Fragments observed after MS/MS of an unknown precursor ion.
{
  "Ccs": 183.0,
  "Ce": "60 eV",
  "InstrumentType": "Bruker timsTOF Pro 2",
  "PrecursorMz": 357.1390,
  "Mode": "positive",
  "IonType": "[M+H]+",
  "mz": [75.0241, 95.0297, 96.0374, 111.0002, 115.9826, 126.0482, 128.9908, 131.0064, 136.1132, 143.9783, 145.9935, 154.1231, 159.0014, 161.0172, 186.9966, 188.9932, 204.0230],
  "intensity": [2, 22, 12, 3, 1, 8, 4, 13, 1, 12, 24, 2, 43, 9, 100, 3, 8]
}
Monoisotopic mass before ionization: 356.1303. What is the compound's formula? C17H22ClFN2O3. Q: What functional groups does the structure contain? amide; alcohol; methoxy; tertiary amine; benzene ring; pyrrolidine; aryl fluoride. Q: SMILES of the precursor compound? COc1cc(Cl)c(F)c(C(=O)NC2CCCC2N2CCC(O)C2)c1.
